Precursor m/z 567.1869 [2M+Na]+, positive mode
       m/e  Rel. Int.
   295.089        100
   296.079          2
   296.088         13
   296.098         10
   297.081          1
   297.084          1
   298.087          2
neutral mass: 272.0983
formula: C15H16N2OS
instrument: Bruker timsTOF Pro 2
collision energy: 40 eV
ccs: 229.0
